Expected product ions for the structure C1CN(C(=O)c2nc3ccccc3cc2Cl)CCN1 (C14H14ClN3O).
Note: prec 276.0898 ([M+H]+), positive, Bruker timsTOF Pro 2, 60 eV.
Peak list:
Strong, >30% at m/z 162.011 [C9H5ClN+],127.042 [C9H5N+],126.035 [C9H4N+].
Medium, 5-30% at m/z 154.041,99.024,100.020,135.001.
Weak, <5% at m/z 144.045,101.039,75.024.
CCS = 160.3
